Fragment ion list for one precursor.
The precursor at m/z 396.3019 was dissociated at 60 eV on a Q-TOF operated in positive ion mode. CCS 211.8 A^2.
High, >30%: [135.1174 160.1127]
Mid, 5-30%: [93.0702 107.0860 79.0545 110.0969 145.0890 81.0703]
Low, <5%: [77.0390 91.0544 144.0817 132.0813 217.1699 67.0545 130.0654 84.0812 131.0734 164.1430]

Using [M+H]+, the arithmetic 396.3019 - 1.0073 gives 395.2946 Da for M.
Of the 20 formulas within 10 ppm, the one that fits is C25H37N3O (+2.4 ppm, RDBE 9).
Fragment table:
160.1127 C11H14N+, loss of C14H24N2O
135.1174 C10H15+, loss of C15H23N3O
107.0860 C8H11+, loss of C17H27N3O
93.0702 C7H9+, loss of C18H29N3O
79.0545 C6H7+, loss of C19H31N3O
Likely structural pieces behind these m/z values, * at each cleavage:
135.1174 *C12CC3CC(CC(C3)C1)C2
93.0702 *c1ccccc1C
79.0545 *c1ccccc1*
Verdict: Cc1ccccc1NC1CCN(C(C)C(=O)NC23CC4CC(CC(C4)C2)C3)CC1 (formula C25H37N3O).
Because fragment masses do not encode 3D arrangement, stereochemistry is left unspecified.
